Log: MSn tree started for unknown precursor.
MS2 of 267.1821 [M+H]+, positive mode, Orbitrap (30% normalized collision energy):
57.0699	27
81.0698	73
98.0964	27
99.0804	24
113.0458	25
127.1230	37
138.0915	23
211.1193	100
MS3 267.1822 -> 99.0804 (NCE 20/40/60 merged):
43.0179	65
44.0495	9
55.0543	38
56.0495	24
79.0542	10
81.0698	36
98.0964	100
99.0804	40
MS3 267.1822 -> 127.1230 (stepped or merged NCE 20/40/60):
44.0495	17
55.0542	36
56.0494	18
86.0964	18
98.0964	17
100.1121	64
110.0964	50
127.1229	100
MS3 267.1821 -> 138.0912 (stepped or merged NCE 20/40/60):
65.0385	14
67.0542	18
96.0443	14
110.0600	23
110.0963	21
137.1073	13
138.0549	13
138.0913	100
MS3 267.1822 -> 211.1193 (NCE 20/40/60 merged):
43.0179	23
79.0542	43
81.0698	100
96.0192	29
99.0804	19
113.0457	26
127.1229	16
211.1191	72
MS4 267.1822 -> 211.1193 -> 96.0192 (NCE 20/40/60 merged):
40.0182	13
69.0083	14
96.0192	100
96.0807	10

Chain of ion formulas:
C13H23N4O2+ -(C7H12N4O)-> C6H11O+
C13H23N4O2+ -(C4H8)-> C9H15N4O2+ -(C6H13NO)-> C3H2N3O+
FORMULA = C13H22N4O2
SMILES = CC(C)(C)n1cc(C(=O)NCC2CCCCO2)nn1
